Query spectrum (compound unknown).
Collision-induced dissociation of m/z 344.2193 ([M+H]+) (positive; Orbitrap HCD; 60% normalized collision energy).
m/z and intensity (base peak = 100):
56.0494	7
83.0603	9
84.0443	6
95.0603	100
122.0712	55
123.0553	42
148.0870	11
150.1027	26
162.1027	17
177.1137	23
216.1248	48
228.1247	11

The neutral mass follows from [M+H]+ as 344.2193 - 1.0073 = 343.2120 Da.
Q: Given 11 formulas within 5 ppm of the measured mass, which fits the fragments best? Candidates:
C17H25N7O -0.1 ppm, 100%
C17H33N3S2 +1.3 ppm, 55%
C14H26FN7O2 -3.4 ppm, 83%
C16H29N3O5 +3.8 ppm, 69%
C15H30N5O2P -4.9 ppm, 83%
Since C17H25N7O explains more fragment intensity than any rival, it was chosen (-0.1 ppm, RDBE 9).
Explained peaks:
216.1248 C11H14N5+, loss of C6H12N2O
150.1027 C8H12N3+, loss of C9H14N4O
123.0553 C6H7N2O+, loss of C11H19N5
122.0712 C6H8N3+, loss of C11H18N4O
95.0603 C5H7N2+, loss of C12H19N5O
Best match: CN(C)C(C(=O)N1CCCC(c2ccnc(N)n2)C1)c1cncn1C [C17H25N7O]
